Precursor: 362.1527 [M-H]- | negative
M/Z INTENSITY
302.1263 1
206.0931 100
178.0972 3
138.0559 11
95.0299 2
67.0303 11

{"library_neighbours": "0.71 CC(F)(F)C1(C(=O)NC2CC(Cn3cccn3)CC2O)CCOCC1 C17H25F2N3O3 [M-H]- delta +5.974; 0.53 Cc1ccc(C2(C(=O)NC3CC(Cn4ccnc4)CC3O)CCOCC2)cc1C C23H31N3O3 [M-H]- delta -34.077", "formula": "C18H22FN3O4", "precursor_ion": "C18H21FN3O4-", "smiles": "C1(O)CC(Cn2cccn2)CC1NC(=O)c1c(F)ccc(OC)c1OC", "name": "rac-6-fluoro-N-[(1R,2R)-2-hydroxy-4-[(1H-pyrazol-1-yl)methyl]cyclopentyl]-2,3-dimethoxybenzamide", "instrument": "Bruker timsTOF Pro 2", "collision_energy": "20 eV", "ccs": "189.0"}
